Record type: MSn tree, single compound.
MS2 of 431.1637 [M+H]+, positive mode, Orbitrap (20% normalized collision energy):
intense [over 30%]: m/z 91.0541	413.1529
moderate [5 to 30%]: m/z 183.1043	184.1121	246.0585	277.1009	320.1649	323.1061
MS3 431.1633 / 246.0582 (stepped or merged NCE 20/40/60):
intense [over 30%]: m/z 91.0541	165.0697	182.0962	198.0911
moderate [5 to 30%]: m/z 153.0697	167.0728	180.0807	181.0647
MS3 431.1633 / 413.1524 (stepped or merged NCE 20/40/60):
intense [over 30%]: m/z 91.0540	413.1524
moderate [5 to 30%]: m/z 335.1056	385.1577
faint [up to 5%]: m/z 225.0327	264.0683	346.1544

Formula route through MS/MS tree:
C22H27N2O5S+, minus C9H15NO3 gives C13H12NO2S+
C22H27N2O5S+, minus H2O gives C22H25N2O4S+
Formula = C22H26N2O5S
Smiles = CN(Cc1ccccc1)S(=O)(=O)c1ccc(NC(=O)C2CCCCC2C(=O)O)cc1
